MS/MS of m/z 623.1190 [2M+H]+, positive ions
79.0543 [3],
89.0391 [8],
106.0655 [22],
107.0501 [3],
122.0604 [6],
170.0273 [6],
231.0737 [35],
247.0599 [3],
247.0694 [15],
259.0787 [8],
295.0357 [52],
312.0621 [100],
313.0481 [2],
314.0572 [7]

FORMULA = C10H12F3N3O3S
SMILES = O=C(NCc1ccc(S(N)(=O)=O)cc1)NCC(F)(F)F
INSTRUMENT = Bruker timsTOF Pro 2
COLLISION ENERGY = stepped 20/40/60 eV
CCS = 218.5
